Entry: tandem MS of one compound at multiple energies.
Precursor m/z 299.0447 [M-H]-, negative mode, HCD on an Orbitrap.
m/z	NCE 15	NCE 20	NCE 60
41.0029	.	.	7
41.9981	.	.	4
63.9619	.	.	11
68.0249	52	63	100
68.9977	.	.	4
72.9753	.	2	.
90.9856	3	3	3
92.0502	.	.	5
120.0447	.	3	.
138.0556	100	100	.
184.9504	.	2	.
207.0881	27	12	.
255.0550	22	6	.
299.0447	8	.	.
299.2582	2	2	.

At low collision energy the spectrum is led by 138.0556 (C7H8NO2-); at high energy, 68.0249 (C2H2N3-) takes over.
{"fragments": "255.0550 C9H11N4O3S-, 207.0881 C9H11N4O2-, 138.0556 C7H8NO2-, 68.0249 C2H2N3-, 63.9619 O2S-", "formula": "C10H12N4O5S", "name": "Tazobactam", "smiles": "C1(C)(Cn2ccnn2)C(C(=O)O)N2C(=O)CC2S1(=O)=O"}
